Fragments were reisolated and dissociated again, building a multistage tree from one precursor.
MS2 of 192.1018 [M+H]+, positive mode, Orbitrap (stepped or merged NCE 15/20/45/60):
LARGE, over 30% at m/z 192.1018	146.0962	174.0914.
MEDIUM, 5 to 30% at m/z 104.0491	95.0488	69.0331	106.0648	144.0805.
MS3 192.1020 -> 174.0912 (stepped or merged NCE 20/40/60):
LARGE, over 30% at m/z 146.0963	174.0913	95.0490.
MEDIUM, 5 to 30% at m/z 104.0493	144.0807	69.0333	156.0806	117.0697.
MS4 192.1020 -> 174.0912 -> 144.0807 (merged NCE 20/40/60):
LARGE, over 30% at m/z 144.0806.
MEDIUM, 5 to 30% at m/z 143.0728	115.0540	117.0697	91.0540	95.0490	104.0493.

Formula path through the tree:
C11H14NO2+ -(H2O)-> C11H12NO+ -(CH2O)-> C10H10N+
Formula: C11H13NO2
Smiles: O=C(O)C1CCN(c2ccccc2)C1
